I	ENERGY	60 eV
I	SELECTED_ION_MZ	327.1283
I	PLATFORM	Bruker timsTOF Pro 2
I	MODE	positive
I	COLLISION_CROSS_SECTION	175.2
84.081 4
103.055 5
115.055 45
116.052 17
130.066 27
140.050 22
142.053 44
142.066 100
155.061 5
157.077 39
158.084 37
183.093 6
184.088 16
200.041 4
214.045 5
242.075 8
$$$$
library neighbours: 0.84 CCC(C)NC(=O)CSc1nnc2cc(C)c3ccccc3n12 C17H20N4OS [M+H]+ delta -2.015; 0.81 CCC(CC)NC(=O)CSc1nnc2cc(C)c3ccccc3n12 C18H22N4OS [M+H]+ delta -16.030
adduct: [M+H]+
formula: C17H18N4OS
fragments: 242.075 C13H12N3S+; 214.045 C11H8N3S+; 184.088 C11H10N3+; 116.052 C5H10NS+; 84.081 C5H10N+
smiles: Cc1cc2nnc(SC(C)C(=O)NC3CC3)n2c2ccccc12
name: N-cyclopropyl-2-({5-methyl-[1,2,4]triazolo[4,3-a]quinolin-1-yl}sulfanyl)propanamide
